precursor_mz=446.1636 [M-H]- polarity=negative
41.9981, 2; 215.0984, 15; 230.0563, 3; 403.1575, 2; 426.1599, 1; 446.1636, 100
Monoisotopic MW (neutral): 447.1707. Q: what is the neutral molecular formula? C24H22FN5O3. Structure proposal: CC1(c2cccc(NC(=O)c3nn(-c4ccc(C)cc4F)c4c3CCC4)c2)NC(=O)NC1=O. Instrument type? Orbitrap ID-X. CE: NCE 20%.
